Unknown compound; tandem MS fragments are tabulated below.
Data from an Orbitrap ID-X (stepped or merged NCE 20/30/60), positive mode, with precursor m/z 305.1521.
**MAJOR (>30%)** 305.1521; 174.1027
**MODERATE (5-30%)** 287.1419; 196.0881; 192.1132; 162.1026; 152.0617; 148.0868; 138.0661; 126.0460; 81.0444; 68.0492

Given [M+H]+, one obtains M = 305.1521 - 1.0073 = 304.1448 Da.
How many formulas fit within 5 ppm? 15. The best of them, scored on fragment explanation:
C14H17FN6O +0.1 ppm, 100%
C16H21ClN4 -2.1 ppm, 92%
C13H24N2O4S -2.8 ppm, 49%
C11H18F2N6O2 -3.6 ppm, 75%
C17H16N6 +3.9 ppm, 66%
m/z 287.1419 unexplained by C16H21ClN4; explained by C14H17FN6O as C14H16FN6+.
Fragment-based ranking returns C14H17FN6O; error = +0.1 ppm, RDBE = 9.
Assign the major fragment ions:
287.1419 C14H16FN6+, loss of water (H2O)
196.0881 C9H11FN3O+, loss of C5H7N3
192.1132 C10H14N3O+, loss of C4H4FN3
174.1027 C10H12N3+, loss of C4H6FN3O
152.0617 C7H7FN3+, loss of C7H11N3O
138.0661 C6H8N3O+, loss of C8H10FN3
126.0460 C5H5FN3+, loss of C9H13N3O
Substructures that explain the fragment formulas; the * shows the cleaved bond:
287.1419 *C(CCC(*)c1nc(C2CC2)n[nH]1)CNc1ncc(F)cn1
196.0881 *C1CCC(CNc2ncc(F)cn2)O1
192.1132 *CC1CCC(c2nc(C3CC3)n[nH]2)O1
152.0617 *CC(*)CNc1ncc(F)cn1
Record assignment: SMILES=Fc1cnc(NCC2CCC(c3nc(C4CC4)n[nH]3)O2)nc1; formula=C14H17FN6O
